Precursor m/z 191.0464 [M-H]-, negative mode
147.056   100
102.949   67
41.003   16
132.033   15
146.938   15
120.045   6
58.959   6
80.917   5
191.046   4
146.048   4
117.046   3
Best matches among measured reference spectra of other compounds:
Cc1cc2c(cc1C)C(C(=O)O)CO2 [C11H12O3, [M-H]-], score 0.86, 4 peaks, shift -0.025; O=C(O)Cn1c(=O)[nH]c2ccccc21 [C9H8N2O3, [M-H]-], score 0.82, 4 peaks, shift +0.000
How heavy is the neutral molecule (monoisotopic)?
192.0535
Which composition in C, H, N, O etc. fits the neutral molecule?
C9H8N2O3
Structure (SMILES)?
c1nn(C)cc1-c1ccc(C(=O)O)o1
Common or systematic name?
5-(1-Methyl-1H-pyrazol-4-yl)furan-2-carboxylic acid
Instrument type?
Orbitrap ID-X
CE:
NCE 20%
